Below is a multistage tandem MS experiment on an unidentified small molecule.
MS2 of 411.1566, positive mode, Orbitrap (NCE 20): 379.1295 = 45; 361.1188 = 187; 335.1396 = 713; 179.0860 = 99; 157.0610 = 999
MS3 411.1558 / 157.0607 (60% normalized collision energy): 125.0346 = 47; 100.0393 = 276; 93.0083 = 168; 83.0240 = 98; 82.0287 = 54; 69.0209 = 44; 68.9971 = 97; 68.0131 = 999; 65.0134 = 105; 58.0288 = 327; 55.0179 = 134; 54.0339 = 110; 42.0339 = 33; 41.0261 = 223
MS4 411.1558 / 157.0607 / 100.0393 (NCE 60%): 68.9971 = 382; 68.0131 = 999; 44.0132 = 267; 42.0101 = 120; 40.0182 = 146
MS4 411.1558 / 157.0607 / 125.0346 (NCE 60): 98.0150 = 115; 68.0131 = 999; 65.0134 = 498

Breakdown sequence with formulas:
C22H23N2O6+, minus C16H14O3 gives C6H9N2O3+, minus C2H3NO gives C4H6NO2+
C22H23N2O6+, minus C16H14O3 gives C6H9N2O3+, minus CH4O gives C5H5N2O2+
1. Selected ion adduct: [M+H]+
2. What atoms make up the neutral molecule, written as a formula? C22H22N2O6
3. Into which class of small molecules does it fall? Benzene and substituted derivatives / Diphenylmethanes
4. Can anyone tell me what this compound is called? Darusentan
5. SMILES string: COc1cc(OC)nc(OC(C(=O)O)C(OC)(c2ccccc2)c2ccccc2)n1
